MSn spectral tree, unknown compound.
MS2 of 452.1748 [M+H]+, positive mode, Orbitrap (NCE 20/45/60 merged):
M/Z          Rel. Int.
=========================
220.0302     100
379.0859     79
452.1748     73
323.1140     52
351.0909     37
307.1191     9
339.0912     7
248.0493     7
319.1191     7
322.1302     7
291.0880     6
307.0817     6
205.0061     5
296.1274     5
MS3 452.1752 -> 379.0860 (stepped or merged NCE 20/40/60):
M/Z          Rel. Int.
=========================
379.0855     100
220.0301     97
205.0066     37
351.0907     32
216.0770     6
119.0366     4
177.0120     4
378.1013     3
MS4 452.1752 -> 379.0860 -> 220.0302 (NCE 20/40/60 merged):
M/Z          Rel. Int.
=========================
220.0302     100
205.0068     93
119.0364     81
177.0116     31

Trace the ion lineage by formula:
C23H26N5O3S+ -(C4H11N)-> C19H15N4O3S+
1. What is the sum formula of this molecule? C23H25N5O3S
2. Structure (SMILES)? CCC(C)NC(=O)CSc1nc2cc(OC)c(OC)cc2c2nc(-c3ccccc3)nn12
